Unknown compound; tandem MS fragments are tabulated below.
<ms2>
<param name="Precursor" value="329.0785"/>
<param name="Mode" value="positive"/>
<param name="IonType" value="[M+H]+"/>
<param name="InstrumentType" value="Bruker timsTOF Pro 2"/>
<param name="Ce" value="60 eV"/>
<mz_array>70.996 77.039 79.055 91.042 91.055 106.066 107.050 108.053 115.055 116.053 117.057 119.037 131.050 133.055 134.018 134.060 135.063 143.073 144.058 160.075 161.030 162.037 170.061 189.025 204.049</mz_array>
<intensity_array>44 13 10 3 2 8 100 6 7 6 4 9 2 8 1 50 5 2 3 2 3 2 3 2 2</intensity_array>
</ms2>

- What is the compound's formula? C17H16N2OS2
- Give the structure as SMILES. c1ccc(-c2nc(CSc3ccc(C)cn3)cs2)c(OC)c1
